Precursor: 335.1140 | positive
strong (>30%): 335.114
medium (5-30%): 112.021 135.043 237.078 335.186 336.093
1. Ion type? [M+Na]+
2. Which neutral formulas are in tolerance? C10H18F2N4O5 (+0.8 ppm), C12H22ClFN2O4 (-1.4 ppm), C11H22F2N4S2 (-2.0 ppm), C13H20N4O3S (-2.7 ppm); 18 CHNOPSFCl formulas within 5 ppm
3. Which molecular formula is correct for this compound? C13H20N4O3S
4. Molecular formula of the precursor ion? C13H20N4NaO3S+
5. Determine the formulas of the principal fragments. 237.078 C8H14N4NaOS+; 135.043 C8H7O2+
6. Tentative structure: Cc1nnc(CN2CCOC(C(=O)N3CCSCC3)C2)o1
7. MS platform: Orbitrap ID-X
8. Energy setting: 20% (normalized)
